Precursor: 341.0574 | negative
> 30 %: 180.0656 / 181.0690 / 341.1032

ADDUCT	[M+Cl]-
CANDIDATE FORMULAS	C14H15ClN4O2 (-1.2 ppm), C10H13F3N6S (+1.8 ppm), C17H16F2OS (-3.2 ppm); 34 CHNOPSFCl formulas within 5 ppm
FORMULA	C14H15ClN4O2
SMILES	Cc1c(Cl)cccc1NC(=O)NCCn1ncccc1=O
INSTRUMENT	Orbitrap ID-X
COLLISION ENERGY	merged NCE 20/30/60
